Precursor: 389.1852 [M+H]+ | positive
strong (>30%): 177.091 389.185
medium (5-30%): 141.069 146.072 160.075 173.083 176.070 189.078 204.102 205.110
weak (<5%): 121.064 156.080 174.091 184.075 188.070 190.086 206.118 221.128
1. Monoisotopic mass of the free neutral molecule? 388.1787
2. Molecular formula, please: C24H24N2O3
3. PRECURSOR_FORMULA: C24H25N2O3+
4. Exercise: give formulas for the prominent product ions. 204.102 C12H14NO2+, 177.091 C11H13O2+, 176.070 C10H10NO2+
5. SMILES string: c1c(OC)c(OC)cc2c1C(=NNC(=O)Cc1cccc3ccccc13)CCC2
6. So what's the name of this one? N'-(6,7-dimethoxy-3,4-dihydro-1(2H)-naphthalenylidene)-2-(1-naphthyl)acetohydrazide
7. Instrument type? Orbitrap ID-X
8. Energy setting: NCE 20/45/60 merged
